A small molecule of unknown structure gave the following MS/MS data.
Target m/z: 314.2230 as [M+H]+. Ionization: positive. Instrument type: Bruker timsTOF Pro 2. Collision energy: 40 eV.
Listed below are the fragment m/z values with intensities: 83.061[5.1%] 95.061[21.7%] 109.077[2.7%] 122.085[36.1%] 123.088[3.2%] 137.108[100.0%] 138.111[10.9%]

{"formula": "C19H27N3O", "rdbe": "8", "smiles": "CC(C)(C)c1n[nH]cc1CNCC1CCOC1c1ccccc1", "name": "[(3-tert-butyl-1H-pyrazol-4-yl)methyl]({[(2S,3R)-2-phenyloxolan-3-yl]methyl})amine"}
